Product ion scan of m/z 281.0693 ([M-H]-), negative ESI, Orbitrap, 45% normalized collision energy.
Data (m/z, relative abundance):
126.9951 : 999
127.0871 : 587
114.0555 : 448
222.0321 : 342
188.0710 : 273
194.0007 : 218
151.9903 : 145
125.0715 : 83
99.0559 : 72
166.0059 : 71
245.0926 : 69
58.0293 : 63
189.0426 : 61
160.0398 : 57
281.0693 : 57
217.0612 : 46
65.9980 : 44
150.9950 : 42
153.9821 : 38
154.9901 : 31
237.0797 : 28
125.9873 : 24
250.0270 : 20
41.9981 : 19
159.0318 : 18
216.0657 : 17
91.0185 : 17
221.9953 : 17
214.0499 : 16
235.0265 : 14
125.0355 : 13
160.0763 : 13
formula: C13H15ClN2O3
smiles: CNC(=O)C1CCCN1C(=O)c1ccc(O)c(Cl)c1
